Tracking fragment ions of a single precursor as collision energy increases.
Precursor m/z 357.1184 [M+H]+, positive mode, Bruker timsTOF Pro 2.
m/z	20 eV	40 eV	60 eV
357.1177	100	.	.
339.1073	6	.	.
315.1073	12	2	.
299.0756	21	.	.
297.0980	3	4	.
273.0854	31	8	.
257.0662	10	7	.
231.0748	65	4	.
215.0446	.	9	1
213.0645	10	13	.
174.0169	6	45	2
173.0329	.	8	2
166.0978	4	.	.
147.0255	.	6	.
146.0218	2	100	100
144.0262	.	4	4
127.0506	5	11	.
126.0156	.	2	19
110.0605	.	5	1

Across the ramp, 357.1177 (C15H16F3N4O3+) is the base peak at the low end and 146.0218 (C6H3F3N+) at the high end.
Anyone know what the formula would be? C15H15F3N4O3
Propose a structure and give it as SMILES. Cc1nnc(C2CN(C(=O)c3cccc(C(F)(F)F)n3)CC(C)O2)o1
